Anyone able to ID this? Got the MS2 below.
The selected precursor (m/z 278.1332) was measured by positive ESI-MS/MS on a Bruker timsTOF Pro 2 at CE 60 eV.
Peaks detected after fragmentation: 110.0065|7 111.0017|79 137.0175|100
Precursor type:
[M+H]+
Write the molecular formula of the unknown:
C14H19N3OS
Deduced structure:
OC1C2CCCC1CN(Cc1cn3ccsc3n1)C2
What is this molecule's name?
3-({imidazo[2,1-b][1,3]thiazol-6-yl}methyl)-3-azabicyclo[3.3.1]nonan-9-ol
